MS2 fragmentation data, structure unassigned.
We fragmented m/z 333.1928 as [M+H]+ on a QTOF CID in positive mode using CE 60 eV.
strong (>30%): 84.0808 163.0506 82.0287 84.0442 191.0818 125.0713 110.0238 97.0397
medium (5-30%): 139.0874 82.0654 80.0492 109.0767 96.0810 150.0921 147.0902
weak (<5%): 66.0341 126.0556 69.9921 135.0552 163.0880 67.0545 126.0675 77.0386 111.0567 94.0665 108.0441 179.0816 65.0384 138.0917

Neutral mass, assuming [M+H]+: 333.1928 - 1.0073 = 332.1855 Da.
Of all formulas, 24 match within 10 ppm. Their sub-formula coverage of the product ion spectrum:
C10H24N10OS 0.0 ppm, 99%
C17H24N4O3 +2.1 ppm, 100%
C11H25N8O2P +5.2 ppm, 100%
C12H22F2N8O -8.9 ppm, 99%
Tie-break: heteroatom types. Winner C17H24N4O3 (+2.1 ppm, RDBE 8); runner-up C11H25N8O2P needs more element kinds.
My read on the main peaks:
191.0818 C10H11N2O2+, loss of C7H14N2O
163.0506 C8H7N2O2+, loss of C9H18N2O
125.0713 C6H9N2O+, loss of C11H16N2O2
110.0238 C5H4NO2+, loss of C12H21N3O
84.0808 C5H10N+, loss of C12H15N3O3; tetrahydropyridinium (piperidine type)
84.0442 C4H6NO+, loss of C13H19N3O2
82.0287 C4H4NO+, loss of C13H21N3O2
Hence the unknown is CC(=O)N1CC(C(=O)N2CCCCC2c2nnc(C3CCC3)o2)C1, corresponding to C17H24N4O3.
